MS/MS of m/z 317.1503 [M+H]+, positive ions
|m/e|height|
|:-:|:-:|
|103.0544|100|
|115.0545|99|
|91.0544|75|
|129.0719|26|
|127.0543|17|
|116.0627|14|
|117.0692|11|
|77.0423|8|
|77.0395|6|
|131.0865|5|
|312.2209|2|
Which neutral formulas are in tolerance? C17H20N2O4 (+2.3 ppm), C7H22Cl2N10 (+7.7 ppm), C16H23F2O2P (+8.4 ppm); 47 CHNOPSFCl formulas within 10 ppm. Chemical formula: C17H20N2O4. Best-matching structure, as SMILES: O=C(O)C(=O)N1CCN(C(=O)C2(c3ccccc3)CCC2)CC1. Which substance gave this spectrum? 2-oxo-2-[4-(1-phenylcyclobutanecarbonyl)piperazin-1-yl]acetic acid. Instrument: Bruker timsTOF Pro 2. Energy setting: 60 eV. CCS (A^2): 170.4.
